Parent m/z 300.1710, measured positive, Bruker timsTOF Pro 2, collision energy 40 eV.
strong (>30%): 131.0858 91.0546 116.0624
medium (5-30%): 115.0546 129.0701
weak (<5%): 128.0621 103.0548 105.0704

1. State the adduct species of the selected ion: [M+H]+
2. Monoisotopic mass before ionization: 299.1634
3. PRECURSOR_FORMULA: C17H22N3O2+
4. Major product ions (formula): 131.0858 C10H11+, 129.0701 C10H9+, 116.0624 C9H8+, 115.0546 C9H7+, 91.0546 C7H7+
5. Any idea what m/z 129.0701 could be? C10H9+
6. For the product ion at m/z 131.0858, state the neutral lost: C7H11N3O2
7. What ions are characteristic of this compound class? 91.0546 = benzyl/tropylium
8. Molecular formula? C17H21N3O2
9. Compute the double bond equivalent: 9
10. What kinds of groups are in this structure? lactam; tertiary amine; benzene ring; piperazine
11. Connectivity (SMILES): O=C1NCC2CN(Cc3cccc(C4CC4)c3)CCN2C1=O
